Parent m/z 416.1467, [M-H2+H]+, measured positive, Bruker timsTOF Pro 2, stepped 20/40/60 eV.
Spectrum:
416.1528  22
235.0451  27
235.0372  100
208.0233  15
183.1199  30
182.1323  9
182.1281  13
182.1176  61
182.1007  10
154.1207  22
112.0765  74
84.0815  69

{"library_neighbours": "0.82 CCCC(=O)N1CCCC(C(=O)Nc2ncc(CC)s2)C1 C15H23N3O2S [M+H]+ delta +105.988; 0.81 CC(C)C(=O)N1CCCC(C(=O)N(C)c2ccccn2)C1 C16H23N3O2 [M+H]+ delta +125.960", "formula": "C21H27N3O2S2", "smiles": "CCCC(=O)N1CCCC(C(=O)N2CCc3sc(-c4csc(C)n4)cc3C2)C1"}
